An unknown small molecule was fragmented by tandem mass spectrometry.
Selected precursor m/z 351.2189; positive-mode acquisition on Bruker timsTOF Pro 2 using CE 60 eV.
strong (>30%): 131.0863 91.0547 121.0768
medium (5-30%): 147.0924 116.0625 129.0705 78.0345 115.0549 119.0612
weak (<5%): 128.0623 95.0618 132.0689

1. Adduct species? [M+H]+
2. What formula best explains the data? C21H26N4O
3. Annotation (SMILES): O=C(CN1CCN(c2ccccn2)CC1)NC1CCCc2ccccc21
